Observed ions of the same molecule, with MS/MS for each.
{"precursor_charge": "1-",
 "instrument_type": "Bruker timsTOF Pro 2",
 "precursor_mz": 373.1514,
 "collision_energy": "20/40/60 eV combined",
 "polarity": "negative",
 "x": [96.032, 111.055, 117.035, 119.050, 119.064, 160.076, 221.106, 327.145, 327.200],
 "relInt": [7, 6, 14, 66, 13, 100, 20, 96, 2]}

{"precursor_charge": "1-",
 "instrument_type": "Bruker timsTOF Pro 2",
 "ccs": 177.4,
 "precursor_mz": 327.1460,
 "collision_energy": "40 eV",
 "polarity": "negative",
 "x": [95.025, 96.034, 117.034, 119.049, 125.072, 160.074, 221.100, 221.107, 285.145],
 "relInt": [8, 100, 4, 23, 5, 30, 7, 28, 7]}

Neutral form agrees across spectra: 328.1532 from 373.1514 as [M+HCOO]-, 328.1533 from 327.1460 as [M-H]-.
Formula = C17H20N4O3
Fragments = from the [M-H]- precursor, 125.072 C6H9N2O-, 119.049 C8H7O-, 117.034 C8H5O-, 96.034 C4H4N2O-, 95.025 C4H3N2O-
Smiles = COc1nn(C)cc1CNC(=O)NC(C)c1cc2ccccc2o1
